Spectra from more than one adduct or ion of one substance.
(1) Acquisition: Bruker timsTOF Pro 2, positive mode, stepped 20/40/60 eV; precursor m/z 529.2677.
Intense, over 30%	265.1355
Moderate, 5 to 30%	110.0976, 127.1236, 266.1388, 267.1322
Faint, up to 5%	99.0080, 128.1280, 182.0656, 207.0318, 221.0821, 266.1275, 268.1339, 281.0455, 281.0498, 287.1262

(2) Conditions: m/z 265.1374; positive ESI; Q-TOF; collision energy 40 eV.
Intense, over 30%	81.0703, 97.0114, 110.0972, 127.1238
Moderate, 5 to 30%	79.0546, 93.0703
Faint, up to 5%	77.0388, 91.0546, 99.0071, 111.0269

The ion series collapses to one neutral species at 264.1302 from 529.2677 as [2M+H]+; 264.1301 from 265.1374 as [M+H]+.
Question: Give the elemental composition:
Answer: C14H20N2OS
Question: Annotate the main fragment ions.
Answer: from the [2M+H]+ precursor, 265.1355 C14H21N2OS+, 127.1236 C7H15N2+, 110.0976 C7H12N+
Question: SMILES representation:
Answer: NC1CCC2CN(C(=O)CCc3cccs3)CC12
